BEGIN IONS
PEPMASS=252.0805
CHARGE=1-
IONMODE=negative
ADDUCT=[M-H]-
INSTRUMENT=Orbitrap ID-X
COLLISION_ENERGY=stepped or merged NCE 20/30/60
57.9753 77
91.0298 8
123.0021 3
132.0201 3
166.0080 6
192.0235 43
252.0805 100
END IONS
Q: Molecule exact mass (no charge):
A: 253.0885
Q: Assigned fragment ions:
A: 192.0235 C8H6N3OS-; 166.0080 C6H4N3OS-
Q: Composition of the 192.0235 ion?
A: C8H6N3OS-
Q: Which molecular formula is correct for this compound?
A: C11H15N3O2S
Q: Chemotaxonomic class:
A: Organoheterocyclic compounds > Pyrrolopyrimidines
Q: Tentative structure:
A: CC(C)OCCn1c(=S)[nH]c(=O)c2[nH]ccc21
Q: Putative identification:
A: Verdiperstat
